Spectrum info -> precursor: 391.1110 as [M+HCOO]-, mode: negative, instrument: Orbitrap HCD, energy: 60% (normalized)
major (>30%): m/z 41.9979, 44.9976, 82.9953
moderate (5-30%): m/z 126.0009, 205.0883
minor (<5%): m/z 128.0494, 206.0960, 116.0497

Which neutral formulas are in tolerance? C12H24ClFN2O4S (-0.4 ppm), C8H23ClN8OS2 (+0.9 ppm), C21H18N2OS (-3.4 ppm), C13H16F6N2O2 (+3.5 ppm), C13H19FN4O4S (+4.9 ppm); 47 CHNOPSFCl formulas within 5 ppm. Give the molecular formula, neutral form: C21H18N2OS. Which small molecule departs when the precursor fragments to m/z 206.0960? C7H7NO3S. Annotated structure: O=C(NCC(c1ccccc1)c1c[nH]c2ccccc12)c1cccs1. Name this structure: N-[2-(1H-indol-3-yl)-2-phenylethyl]thiophene-2-carboxamide.
